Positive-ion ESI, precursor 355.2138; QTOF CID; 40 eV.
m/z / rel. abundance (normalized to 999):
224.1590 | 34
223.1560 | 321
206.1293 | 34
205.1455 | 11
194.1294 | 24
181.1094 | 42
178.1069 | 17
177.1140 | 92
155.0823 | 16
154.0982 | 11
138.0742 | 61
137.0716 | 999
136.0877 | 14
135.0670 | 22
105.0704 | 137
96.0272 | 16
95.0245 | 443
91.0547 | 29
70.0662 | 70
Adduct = [M+H]+
Formula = C20H26N4O2
Groups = amide, benzene ring, pyrrolidine, imidazole
Smiles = CC(C)n1cnc(C(=O)NC2CCN(C(=O)CCc3ccccc3)C2)c1
